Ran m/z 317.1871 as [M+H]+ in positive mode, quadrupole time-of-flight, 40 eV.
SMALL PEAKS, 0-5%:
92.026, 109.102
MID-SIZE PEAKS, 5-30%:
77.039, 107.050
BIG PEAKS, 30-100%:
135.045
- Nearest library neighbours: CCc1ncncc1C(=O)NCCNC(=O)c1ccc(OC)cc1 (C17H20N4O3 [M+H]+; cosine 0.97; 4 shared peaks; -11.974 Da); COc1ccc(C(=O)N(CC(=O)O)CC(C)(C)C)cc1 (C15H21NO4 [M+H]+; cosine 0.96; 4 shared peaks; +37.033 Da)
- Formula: C18H24N2O3
- The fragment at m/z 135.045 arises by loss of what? C10H18N2O
- 2D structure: COc1ccc(C(=O)NCC(=O)NCCC2=CCCCC2)cc1
